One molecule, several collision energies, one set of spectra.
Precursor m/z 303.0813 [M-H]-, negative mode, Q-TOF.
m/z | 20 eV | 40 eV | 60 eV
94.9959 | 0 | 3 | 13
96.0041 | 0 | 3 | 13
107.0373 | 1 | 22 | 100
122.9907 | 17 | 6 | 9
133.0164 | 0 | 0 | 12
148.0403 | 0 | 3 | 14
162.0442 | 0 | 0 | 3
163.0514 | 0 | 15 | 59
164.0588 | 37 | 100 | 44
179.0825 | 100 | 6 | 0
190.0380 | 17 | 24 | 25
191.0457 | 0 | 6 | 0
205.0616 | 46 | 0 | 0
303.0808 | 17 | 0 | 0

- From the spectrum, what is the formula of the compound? C15H16N2O3S
- Structure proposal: CNC(=O)c1cc(OC)ccc1NC(=O)Cc1cccs1
- Compound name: 5-methoxy-N-methyl-2-[2-(thiophen-2-yl)acetamido]benzamide
